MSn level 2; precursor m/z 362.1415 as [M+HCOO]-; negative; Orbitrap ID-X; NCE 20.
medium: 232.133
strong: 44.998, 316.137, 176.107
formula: C18H23NO2S
rdbe: 8
smiles: C(C)(C)(C)c1ccc(C(=O)NCCC(O)c2cccs2)cc1
